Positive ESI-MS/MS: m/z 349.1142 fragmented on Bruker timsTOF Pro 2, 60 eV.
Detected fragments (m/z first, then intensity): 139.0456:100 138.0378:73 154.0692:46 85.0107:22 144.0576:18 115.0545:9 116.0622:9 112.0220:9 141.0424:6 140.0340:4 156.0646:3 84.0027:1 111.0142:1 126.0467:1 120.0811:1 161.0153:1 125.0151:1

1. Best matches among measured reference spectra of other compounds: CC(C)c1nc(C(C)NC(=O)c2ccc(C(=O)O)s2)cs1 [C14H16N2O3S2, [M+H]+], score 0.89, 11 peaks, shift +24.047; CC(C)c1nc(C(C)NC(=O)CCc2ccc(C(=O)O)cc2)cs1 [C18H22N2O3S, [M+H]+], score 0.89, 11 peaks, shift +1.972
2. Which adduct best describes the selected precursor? [M+H]+
3. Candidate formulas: C18H21ClN2OS (+1.8 ppm), C17H21N2O2PS (+2.3 ppm), C15H19ClF2N2O3 (+4.9 ppm), C11H18ClFN8S (+6.2 ppm), C16H20F3O3P (-9.5 ppm); 98 CHNOPSFCl formulas within 10 ppm
4. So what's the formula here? C18H21ClN2OS
5. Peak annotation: 154.0692 C8H12NS+, 139.0456 C7H9NS+, 138.0378 C7H8NS+, 116.0622 C9H8+, 115.0545 C9H7+, 112.0220 C5H6NS+
6. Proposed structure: CC(C)c1nc(C(C)NC(=O)C2CC2c2cccc(Cl)c2)cs1
